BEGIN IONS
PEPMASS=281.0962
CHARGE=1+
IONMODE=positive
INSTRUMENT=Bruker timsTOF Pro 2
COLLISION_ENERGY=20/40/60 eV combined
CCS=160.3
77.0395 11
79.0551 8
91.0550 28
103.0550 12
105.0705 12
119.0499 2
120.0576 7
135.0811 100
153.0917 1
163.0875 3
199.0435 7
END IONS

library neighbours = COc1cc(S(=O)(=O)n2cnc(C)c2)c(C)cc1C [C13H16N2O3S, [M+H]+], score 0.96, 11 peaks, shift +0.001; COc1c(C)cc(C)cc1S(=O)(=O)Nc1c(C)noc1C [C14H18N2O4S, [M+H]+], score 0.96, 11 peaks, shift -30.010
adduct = [M+H]+
candidate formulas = C13H16N2O3S (+2.7 ppm), C11H18F2N2S2 (+3.5 ppm), C9H15F2N4O2P (-4.1 ppm), C8H16F4N2O2S (+7.4 ppm), C10H20N2O3S2 (-9.3 ppm); 34 CHNOPSFCl formulas within 10 ppm
formula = C13H16N2O3S
fragments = 199.0435 C9H11O3S+, 135.0811 C9H11O+, 120.0576 C8H8O+, 105.0705 C8H9+, 103.0550 C8H7+, 91.0550 C7H7+, 77.0395 C6H5+
rdbe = 7
smiles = COc1cc(S(=O)(=O)n2ccc(C)n2)c(C)cc1C
